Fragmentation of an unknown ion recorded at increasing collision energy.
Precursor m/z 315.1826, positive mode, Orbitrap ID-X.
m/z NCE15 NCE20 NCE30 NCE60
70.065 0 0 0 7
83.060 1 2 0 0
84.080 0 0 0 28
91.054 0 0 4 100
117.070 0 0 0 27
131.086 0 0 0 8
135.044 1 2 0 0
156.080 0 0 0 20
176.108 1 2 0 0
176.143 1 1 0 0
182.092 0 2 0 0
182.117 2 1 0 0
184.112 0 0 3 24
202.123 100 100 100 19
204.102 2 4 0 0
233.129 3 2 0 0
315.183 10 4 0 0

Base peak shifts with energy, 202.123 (C13H16NO+) first, then 91.054 (C7H7+) at the top of the ramp.
1. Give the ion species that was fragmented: [M+H]+
2. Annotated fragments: 202.123 C13H16NO+; 184.112 C13H14N+; 156.080 C11H10N+; 117.070 C9H9+; 91.054 C7H7+; 84.080 C5H10N+
3. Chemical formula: C17H22N4O2
4. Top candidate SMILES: Cc1noc(CNC(=O)N2CCCCC2Cc2ccccc2)n1
